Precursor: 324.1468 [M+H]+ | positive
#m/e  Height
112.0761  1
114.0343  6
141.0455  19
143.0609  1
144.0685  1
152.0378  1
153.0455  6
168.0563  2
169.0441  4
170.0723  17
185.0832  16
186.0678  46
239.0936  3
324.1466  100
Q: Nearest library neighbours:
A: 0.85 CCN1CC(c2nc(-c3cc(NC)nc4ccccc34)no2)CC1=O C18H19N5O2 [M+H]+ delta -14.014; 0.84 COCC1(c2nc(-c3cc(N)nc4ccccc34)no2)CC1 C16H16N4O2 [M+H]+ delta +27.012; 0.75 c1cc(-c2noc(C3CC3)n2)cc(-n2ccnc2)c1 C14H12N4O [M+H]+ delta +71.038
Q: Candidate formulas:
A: C17H17N5O2 (+4.0 ppm), C12H23FN3O4P (-4.6 ppm), C13H23ClFN3O3 (-5.2 ppm), C16H21NO6 (+8.2 ppm); 33 CHNOPSFCl formulas within 10 ppm
Q: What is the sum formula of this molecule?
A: C17H17N5O2
Q: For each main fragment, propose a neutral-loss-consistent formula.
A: 185.0832 C10H9N4+, 170.0723 C10H8N3+, 141.0455 C9H5N2+
Q: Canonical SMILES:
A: CCN1CC(c2nc(-c3cc(N)nc4ccccc34)no2)CC1=O
Q: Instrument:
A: Bruker timsTOF Pro 2
Q: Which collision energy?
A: stepped 20/40/60 eV
Q: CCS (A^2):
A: 183.1
